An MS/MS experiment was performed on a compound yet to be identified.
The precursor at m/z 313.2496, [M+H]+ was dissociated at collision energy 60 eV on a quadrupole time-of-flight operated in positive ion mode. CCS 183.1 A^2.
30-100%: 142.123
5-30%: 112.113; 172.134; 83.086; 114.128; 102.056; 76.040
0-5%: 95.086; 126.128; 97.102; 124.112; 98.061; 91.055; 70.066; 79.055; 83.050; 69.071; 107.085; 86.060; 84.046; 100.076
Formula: C17H32N2O3
Smiles: CC(C)CC(CN)CC(=O)OCC(=O)N1C(C)CCCC1C
